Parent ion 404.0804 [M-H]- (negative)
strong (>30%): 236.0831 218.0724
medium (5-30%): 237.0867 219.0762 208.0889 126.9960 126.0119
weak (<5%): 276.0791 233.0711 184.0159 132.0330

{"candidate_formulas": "C14H17ClF5N3O3 (-0.5 ppm), C22H16ClN3O3 (-0.8 ppm), C21H8FN9 (-2.5 ppm), C14H19N3O9S (+8.6 ppm); 187 CHNOPSFCl formulas within 10 ppm", "formula": "C22H16ClN3O3", "precursor_ion": "C22H15ClN3O3-", "smiles": "O=C(COc1ccccc1Cl)Nc1ccccc1-c1nc2ccccc2[nH]c1=O", "instrument": "Bruker timsTOF Pro 2", "collision_energy": "40 eV", "ccs": "193.2"}
